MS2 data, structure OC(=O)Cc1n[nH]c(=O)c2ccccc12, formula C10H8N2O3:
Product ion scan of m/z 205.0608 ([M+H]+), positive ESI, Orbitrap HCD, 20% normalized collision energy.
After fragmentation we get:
ProductMz,relative abundance,label
205.0607,999,C10H9N2O3+
159.0552,630,C9H7N2O+
161.0709,267,C9H9N2O+
187.0502,162,C10H7N2O2+
144.0444,37,C9H6NO+
